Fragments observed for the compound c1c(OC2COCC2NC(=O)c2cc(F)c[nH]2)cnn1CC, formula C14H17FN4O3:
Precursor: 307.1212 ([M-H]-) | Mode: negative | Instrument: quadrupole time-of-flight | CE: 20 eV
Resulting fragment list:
Large	195.0571
Medium	111.0565; 165.0470; 307.1216
Small	151.0312; 166.0181; 167.0625; 177.0471
